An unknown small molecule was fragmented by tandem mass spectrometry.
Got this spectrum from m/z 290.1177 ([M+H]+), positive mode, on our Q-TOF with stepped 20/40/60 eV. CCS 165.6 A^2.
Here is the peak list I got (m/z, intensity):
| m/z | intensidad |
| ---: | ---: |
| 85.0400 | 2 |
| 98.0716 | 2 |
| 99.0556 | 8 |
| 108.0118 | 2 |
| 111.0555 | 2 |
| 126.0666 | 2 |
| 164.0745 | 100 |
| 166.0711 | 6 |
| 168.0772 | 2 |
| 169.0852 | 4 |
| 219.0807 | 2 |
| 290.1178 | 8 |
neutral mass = 289.1096
precursor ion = C11H20N3O4S+
formula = C11H19N3O4S
rdbe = 4
groups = amide, sulfonamide
name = N-(5-methyl-1,2-oxazol-3-yl)-2-(N-methylbutane-1-sulfonamido)acetamide
smiles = n1oc(C)cc1NC(=O)CN(C)S(=O)(=O)CCCC
